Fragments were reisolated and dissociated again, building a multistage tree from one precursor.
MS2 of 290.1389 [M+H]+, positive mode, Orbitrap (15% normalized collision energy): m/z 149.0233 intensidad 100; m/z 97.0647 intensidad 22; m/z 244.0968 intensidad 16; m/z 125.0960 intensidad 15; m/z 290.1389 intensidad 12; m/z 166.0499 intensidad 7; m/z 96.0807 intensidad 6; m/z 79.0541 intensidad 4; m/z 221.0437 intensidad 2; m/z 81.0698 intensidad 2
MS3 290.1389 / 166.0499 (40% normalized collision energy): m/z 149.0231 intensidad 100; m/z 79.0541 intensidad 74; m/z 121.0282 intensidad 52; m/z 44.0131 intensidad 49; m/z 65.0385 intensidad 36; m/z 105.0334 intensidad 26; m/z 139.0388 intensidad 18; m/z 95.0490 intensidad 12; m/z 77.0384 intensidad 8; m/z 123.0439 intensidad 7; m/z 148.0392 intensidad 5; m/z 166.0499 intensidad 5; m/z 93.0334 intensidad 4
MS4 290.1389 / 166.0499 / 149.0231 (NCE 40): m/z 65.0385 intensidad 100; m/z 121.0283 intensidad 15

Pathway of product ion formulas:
C16H20NO4+, minus C8H12O gives C8H8NO3+, minus H3N gives C8H5O3+
formula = C16H19NO4
smiles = CCOC1CC2(C1)CC2NC(=O)c1cccc(C(=O)O)c1
